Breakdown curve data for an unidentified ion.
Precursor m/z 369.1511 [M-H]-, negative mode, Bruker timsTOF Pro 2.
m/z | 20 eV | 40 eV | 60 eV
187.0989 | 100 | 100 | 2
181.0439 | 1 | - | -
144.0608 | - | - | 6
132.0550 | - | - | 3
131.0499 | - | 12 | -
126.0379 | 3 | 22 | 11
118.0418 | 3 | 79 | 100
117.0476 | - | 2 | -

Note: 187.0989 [C10H11N4-] is the top peak at low CE, replaced by 118.0418 [C6H4N3-] once the energy is high.
What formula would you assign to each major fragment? 187.0989 C10H11N4-, 126.0379 C6H8NS-, 118.0418 C6H4N3-
Which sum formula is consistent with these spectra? C18H22N6OS
Inferred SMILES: CC(C)c1csc(CNC(=O)N2CCN(c3ccc(C#N)cn3)CC2)n1
